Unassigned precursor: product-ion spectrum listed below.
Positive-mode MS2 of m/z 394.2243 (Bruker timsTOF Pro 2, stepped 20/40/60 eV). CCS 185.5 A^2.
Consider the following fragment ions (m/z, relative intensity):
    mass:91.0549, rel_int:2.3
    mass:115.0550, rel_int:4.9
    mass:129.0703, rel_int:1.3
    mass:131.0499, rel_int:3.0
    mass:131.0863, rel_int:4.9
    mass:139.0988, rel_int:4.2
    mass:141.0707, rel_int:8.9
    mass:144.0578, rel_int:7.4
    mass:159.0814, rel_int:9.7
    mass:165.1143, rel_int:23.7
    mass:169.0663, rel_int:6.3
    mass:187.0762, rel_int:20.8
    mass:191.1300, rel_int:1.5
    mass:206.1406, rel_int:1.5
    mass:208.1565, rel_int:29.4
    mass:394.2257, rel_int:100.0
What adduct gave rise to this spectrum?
[M+H]+
What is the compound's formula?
C22H27N5O2
Output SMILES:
O1CCC2(CC2C(=O)N2CCN(c3ccnc(N(C)C)n3)CC2)c2ccccc21
